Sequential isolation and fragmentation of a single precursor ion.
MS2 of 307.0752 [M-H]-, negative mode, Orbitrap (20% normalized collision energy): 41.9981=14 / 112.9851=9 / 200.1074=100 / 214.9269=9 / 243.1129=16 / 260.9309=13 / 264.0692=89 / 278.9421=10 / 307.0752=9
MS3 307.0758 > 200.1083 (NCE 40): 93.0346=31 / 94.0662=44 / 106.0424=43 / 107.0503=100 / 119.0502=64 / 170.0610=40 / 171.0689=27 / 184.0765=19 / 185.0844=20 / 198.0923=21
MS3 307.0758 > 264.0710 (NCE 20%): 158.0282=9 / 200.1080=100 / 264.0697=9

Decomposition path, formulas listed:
C14H15N2O4S- -(CHNO3S)-> C13H14NO-
C14H15N2O4S- -(CHNO)-> C13H14NO3S-
Which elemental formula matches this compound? C14H16N2O4S
Top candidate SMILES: CN1C(=O)NC2c3ccccc3OC13CCCS(=O)(=O)C23
